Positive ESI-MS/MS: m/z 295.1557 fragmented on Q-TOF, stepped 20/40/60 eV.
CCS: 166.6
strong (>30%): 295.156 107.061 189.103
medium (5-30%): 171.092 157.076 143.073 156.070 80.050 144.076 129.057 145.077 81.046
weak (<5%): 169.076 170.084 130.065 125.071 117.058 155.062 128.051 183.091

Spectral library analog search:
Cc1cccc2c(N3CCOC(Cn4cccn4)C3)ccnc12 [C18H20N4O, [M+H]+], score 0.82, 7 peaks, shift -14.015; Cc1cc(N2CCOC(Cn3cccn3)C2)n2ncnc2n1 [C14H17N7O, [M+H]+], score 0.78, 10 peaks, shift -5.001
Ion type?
[M+H]+
MolecularFormula:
C17H18N4O
Fragment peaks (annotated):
189.103 C11H13N2O+; 171.092 C11H11N2+; 157.076 C10H9N2+; 156.070 C10H8N2+; 107.061 C6H7N2+
What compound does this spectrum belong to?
4-{2-[(1H-pyrazol-1-yl)methyl]morpholin-4-yl}quinoline
Can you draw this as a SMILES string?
c1ccc2c(N3CCOC(Cn4cccn4)C3)ccnc2c1
